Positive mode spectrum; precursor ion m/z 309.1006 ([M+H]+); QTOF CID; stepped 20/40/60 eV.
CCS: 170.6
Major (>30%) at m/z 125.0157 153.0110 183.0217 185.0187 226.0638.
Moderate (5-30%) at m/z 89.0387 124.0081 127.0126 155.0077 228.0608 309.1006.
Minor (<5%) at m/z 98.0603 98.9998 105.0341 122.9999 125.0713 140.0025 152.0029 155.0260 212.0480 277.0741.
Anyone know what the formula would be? C15H17ClN2O3. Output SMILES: O=C(OC)c1ccc(Cl)c(CN(C)Cc2cc(C)on2)c1.
